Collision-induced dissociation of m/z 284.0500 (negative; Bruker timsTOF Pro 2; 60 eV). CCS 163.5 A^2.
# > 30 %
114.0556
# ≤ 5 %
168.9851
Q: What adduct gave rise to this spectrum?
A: [M-H]-
Q: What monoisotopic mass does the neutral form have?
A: 285.0568
Q: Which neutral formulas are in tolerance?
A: C13H13ClFNO3 (+1.7 ppm), C7H14ClFN5O2P (+5.3 ppm), C19H8FNO (-6.0 ppm); 40 CHNOPSFCl formulas within 10 ppm
Q: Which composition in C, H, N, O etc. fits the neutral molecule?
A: C13H13ClFNO3
Q: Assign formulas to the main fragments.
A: 114.0556 C5H8NO2-
Q: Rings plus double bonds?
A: 7
Q: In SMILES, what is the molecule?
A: O=C(O)C1CCCN1C(=O)Cc1ccc(F)cc1Cl
Q: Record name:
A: (2R)-1-[2-(2-chloro-4-fluorophenyl)acetyl]pyrrolidine-2-carboxylic acid
